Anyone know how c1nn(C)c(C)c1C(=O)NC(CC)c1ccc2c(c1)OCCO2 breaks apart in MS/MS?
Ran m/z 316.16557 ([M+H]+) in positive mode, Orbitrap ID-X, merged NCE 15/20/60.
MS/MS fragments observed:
105.06956  0.024
121.06456  0.036
123.05510  0.066
136.05174  0.069
140.08177  0.054
149.05951  0.701
177.09101  1.000
180.11327  0.024
